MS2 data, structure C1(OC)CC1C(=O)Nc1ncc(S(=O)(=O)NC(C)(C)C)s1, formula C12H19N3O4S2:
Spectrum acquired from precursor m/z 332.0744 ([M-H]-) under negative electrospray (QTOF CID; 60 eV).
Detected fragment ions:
63.9632 : 0.37 (O2S-), 81.9756 : 0.04 (C3NS-), 95.9793 : 1.00 (C3N2S-), 112.9807 : 0.13, 124.0272 : 0.02, 136.0444 : 0.16 (C4H10NO2S-),
139.0504 : 0.24, 195.0233 : 0.02 (C8H7N2O2S-)
